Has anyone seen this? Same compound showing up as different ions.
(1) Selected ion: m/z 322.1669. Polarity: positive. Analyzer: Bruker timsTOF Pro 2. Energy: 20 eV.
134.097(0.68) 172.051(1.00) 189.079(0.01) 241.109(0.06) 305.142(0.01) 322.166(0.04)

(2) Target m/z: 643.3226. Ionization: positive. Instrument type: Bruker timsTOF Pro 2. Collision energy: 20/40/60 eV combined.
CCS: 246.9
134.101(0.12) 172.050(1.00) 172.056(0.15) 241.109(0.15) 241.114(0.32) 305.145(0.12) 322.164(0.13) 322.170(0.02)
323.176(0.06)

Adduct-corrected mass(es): 321.1596 from 322.1669 as [M+H]+, 321.1577 from 643.3226 as [2M+H]+.
FORMULA	C18H19N5O
FRAGMENTS	from the [M+H]+ precursor, 241.109 C13H13N4O+, 172.051 C9H6N3O+, 134.097 C9H12N+
NAME	5-{4-[2-(1-methyl-1H-pyrrol-2-yl)pyrrolidine-1-carbonyl]phenyl}-1H-1,2,4-triazole
SMILES	n1(C)cccc1C1CCCN1C(=O)c1ccc(-c2ncn[nH]2)cc1
